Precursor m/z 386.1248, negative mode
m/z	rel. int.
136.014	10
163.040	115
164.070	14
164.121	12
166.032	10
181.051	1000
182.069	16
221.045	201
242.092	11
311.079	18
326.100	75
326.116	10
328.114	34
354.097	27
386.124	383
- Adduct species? [M-H]-
- So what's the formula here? C20H21NO7
- Main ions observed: 221.045 C11H9O5-; 181.051 C9H9O4-; 163.040 C9H7O3-
- Top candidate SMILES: COC(=O)c1ccc(OC)cc1OCC(=O)Nc1ccc2c(c1)OCCCO2
- Instrument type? Bruker timsTOF Pro 2
- CE: 20 eV
- CCS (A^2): 197.9
